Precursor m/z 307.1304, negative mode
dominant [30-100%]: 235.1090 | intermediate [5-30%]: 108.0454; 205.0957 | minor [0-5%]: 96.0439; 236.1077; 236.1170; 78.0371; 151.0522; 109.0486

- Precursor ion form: [M-H]-
- Monoisotopic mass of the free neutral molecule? 308.1372
- Determine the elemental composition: C15H20N2O5
- What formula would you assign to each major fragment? 236.1170 C12H16N2O3-, 235.1090 C12H15N2O3-, 108.0454 C6H6NO-
- functional_groups: carboxylic acid, amide, methoxy, pyridine
- SMILES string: COc1ccnc(C(=O)N(CCC(=O)O)C2CCOCC2)c1
- Instrument: Bruker timsTOF Pro 2
- Energy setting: 40 eV
- Collision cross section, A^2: 172.4
